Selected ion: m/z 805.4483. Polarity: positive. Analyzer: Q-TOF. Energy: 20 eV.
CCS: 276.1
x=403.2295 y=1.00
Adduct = [2M+H]+
Neutral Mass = 402.2202
Formula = C20H30N6OS
